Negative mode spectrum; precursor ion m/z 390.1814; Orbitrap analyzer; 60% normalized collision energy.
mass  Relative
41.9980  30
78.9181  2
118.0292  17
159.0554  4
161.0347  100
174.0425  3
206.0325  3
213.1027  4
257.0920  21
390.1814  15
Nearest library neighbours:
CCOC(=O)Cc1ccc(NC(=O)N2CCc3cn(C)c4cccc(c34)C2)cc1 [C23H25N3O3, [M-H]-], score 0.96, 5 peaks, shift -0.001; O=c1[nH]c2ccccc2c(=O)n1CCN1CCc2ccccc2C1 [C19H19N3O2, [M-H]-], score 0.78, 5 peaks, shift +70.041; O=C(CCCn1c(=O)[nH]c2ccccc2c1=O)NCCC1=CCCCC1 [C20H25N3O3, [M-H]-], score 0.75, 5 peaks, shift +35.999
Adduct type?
[M-H]-
Neutral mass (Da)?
391.1896
Which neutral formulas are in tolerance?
C18H25F4N3O2 (+1.0 ppm), C10H30ClN9O3S (+1.5 ppm), C21H27F2N3S (-1.8 ppm), C23H25N3O3 (-2.3 ppm), C19H21N9O (+4.5 ppm); 39 CHNOPSFCl formulas within 5 ppm
Molecular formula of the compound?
C23H25N3O3
What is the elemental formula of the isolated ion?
C23H24N3O3-
Identify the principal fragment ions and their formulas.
257.0920 C14H13N2O3-, 161.0347 C8H5N2O2-, 41.9980 CNO-
Fingerprint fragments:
41.9980 = cyanate
Can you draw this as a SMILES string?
O=C(CCCCCn1c(=O)[nH]c2ccccc2c1=O)N1CCc2ccccc2C1
